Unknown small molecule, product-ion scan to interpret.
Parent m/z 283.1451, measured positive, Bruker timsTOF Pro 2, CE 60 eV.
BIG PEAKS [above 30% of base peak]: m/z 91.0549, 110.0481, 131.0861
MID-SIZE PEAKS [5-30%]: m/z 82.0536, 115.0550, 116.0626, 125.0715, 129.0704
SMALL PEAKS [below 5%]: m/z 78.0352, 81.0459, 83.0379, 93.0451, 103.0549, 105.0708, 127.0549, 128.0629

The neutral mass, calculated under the [M+H]+ assumption, is 283.1451 - 1.0073 = 282.1378 Da.
Accurate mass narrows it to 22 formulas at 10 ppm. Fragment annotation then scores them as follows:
C14H19FN2O3 -0.5 ppm, 99%
C17H18N2O2 +3.5 ppm, 97%
C12H19ClN6 +6.6 ppm, 91%
C14H22N2O2S -8.4 ppm, 97%
C10H15FN8O +9.0 ppm, 99%
Coverage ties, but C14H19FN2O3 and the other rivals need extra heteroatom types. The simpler C17H18N2O2 is right (+3.5 ppm; RDBE 10).
Peak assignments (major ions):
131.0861 C10H11+, loss of C7H8N2O2
116.0626 C9H8+, loss of C8H11N2O2
110.0481 C5H6N2O+, loss of C12H13O
91.0549 C7H7+, loss of C10H12N2O2; benzyl/tropylium
82.0536 C4H6N2+, loss of C13H13O2
The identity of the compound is O(C)c1cccnc1NC(=O)Cc1ccc2c(c1)CCC2, formula C17H18N2O2.
